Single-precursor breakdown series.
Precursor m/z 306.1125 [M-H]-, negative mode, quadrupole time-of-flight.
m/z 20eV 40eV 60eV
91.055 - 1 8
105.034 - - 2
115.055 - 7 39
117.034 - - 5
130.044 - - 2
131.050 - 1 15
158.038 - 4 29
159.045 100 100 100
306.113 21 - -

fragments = 159.045 C10H7O2-; 158.038 C10H6O2-; 131.050 C9H7O-; 115.055 C9H7-
formula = C19H17NO3
smiles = CCc1ccc(NC(=O)c2cc(=O)c3cc(C)ccc3o2)cc1
